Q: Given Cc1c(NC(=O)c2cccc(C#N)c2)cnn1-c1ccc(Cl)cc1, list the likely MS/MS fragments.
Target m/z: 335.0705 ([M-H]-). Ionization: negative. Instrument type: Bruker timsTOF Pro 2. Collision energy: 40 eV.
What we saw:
strong (>30%): 102.035 [C7H4N-] 205.018 [C10H6ClN2O-] 177.023 [C9H6ClN2-]
medium (5-30%): 191.002 135.996 157.042 126.012 293.037 [C16H8ClN3O-] 145.040 [C8H5N2O-]
weak (<5%): 189.022 [C10H6ClN2-] 232.024 308.056 153.046 [C10H5N2-] 293.048
Ion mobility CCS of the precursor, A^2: 184.0
